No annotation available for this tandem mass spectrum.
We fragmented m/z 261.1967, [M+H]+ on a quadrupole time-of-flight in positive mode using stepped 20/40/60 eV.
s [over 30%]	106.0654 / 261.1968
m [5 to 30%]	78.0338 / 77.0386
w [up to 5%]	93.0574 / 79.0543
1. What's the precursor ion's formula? C16H25N2O+
2. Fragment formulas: 106.0654 C7H8N+; 93.0574 C6H7N+; 78.0338 C5H4N+; 77.0386 C6H5+
3. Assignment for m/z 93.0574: C6H7N+
4. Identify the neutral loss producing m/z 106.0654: C9H17NO
5. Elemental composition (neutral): C16H24N2O
6. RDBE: 6
7. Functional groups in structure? amide, pyridine
8. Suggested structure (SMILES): O=C(CCC1CCCCC1)NCCc1cccnc1
